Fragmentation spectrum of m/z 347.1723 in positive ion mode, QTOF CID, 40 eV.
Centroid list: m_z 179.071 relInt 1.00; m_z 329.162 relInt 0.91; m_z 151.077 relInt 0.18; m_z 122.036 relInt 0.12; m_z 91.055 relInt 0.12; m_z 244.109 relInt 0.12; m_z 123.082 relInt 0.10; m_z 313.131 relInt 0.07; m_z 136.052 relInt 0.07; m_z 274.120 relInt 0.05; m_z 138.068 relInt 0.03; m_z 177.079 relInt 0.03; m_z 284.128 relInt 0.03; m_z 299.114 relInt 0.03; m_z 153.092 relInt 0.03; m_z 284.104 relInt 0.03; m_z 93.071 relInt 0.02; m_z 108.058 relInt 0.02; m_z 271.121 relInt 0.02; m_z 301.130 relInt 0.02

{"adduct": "[M+H]+", "formula": "C17H22N4O4", "smiles": "CCNC(=O)Cn1ccc(NC(=O)c2cc(OC)c(C)c(OC)c2)n1"}
